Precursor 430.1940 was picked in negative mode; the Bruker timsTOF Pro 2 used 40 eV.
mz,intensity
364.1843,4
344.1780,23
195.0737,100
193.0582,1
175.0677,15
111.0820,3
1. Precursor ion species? [M+HCOO]-
2. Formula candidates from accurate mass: C16H27N5O6 (-0.9 ppm), C15H33FN3O3PS (-1.6 ppm), C17H31N5OS2 (-3.1 ppm), C19H26F3N3O2 (-5.0 ppm); 60 CHNOPSFCl formulas within 10 ppm
3. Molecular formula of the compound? C19H26F3N3O2
4. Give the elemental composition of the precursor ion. C20H27F3N3O4-
5. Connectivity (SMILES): Cc1nc2c(c(C(F)(F)F)n1)CC(C(=O)NCC1(CO)CCCCC1)CC2
